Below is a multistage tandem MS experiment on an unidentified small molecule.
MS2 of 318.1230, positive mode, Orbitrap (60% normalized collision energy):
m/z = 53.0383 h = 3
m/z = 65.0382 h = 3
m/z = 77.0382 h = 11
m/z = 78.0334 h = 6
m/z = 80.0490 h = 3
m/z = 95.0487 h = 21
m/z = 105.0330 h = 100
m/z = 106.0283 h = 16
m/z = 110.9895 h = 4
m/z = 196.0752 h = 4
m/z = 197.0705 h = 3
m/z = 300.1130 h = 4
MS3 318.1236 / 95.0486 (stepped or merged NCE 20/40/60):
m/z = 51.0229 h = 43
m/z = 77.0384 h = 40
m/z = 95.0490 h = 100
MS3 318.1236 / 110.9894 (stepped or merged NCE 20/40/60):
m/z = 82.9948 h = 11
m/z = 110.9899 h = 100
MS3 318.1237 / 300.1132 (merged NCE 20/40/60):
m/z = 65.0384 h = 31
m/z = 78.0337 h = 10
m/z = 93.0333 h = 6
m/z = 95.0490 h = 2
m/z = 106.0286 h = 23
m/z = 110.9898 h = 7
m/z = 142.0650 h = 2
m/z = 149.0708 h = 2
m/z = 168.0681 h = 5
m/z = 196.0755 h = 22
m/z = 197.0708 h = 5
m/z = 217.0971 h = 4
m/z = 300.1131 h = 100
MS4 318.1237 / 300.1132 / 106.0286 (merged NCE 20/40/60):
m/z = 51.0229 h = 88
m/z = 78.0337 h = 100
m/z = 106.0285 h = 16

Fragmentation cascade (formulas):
C19H16N3O2+, minus H2O gives C19H14N3O+, minus C13H10N2 gives C6H4NO+
Precursor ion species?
[M+H]+
Empirical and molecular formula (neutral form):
C19H15N3O2
Predicted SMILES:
c1ccccc1C(=O)Nc1ccc(NC(=O)c2cccnc2)cc1
